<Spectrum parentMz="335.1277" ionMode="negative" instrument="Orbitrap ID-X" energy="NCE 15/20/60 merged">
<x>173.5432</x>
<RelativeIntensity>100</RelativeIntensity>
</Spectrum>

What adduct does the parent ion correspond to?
[M+Cl]-
Formula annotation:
C16H20N4O2
